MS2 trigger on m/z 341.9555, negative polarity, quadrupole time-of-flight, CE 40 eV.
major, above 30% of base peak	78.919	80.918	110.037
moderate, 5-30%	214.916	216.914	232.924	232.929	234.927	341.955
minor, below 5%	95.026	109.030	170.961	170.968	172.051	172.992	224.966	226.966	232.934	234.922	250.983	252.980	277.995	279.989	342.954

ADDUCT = [M-H]-
PRECURSOR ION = C11H9BrN3O3S-
FORMULA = C11H10BrN3O3S
SMILES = Cc1ccc(Br)cc1S(=O)(=O)Nc1ccc(O)nn1
